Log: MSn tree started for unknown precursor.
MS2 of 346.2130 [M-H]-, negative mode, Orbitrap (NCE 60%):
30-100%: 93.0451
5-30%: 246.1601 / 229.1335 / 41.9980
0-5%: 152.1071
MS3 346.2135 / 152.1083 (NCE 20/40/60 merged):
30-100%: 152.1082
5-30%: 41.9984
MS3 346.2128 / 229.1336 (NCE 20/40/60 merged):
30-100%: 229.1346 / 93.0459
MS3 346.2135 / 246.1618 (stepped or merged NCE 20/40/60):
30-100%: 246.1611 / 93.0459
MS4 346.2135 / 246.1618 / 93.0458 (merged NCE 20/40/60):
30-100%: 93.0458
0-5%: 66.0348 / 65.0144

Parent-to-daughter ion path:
C19H28N3O3-, minus C10H14N2O2 gives C9H14NO-
C19H28N3O3-, minus C5H11NO2 gives C14H17N2O-
C19H28N3O3-, minus C5H8O2 gives C14H20N3O-, minus C9H15NO gives C5H5N2-
Formula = C19H29N3O3
Smiles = CC(NC(=O)OC(C)(C)C)C1CCC(C(=O)Nc2ccncc2)CC1
